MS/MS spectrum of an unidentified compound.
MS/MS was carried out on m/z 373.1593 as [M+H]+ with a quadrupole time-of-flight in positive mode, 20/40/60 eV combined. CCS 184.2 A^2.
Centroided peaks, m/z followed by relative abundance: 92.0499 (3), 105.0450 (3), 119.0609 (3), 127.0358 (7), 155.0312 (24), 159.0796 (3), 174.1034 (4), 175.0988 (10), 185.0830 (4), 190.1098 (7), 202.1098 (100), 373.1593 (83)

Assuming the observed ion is [M+H]+, M is 373.1593 - 1.0073 = 372.1520 Da.
Within 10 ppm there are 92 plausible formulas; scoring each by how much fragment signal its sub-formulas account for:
C15H19F3N6O2 -0.4 ppm, 100%
C16H23F2N4O2P -1.7 ppm, 100%
C17H23ClF2N4O -2.2 ppm, 100%
C18H18F2N6O +2.7 ppm, 100%
Tie-break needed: C18H18F2N6O = C15H19F3N6O2 on fragment coverage. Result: C18H18F2N6O (+2.7 ppm, RDBE 12).
Subformula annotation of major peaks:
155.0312 C8H5F2O+, loss of C10H14N6
127.0358 C7H5F2+, loss of C11H14N6O
Substructures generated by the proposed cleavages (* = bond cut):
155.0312 *C(=O)c1cc(C)c(F)cc1F
127.0358 *c1cc(C)c(F)cc1F
Answer: C18H18F2N6O, CCc1nnc(C2CN(C(=O)c3cc(C)c(F)cc3F)Cc3c[nH]nc32)[nH]1
Any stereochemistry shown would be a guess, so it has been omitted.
